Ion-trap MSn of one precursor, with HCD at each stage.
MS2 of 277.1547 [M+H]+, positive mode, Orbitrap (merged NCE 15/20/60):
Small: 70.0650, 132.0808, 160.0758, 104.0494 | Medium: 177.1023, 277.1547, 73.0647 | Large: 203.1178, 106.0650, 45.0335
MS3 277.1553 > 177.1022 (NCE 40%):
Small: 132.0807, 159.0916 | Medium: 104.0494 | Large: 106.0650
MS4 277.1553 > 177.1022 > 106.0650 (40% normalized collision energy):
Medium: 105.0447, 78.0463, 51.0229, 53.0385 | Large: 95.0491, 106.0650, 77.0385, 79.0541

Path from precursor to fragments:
C15H21N2O3+ -(C5H8O2)-> C10H13N2O+ -(C3H5NO)-> C7H8N+
Formula: C15H20N2O3
Smiles: CCOC(C)C(=O)NC1CCN(c2ccccc2)C1=O
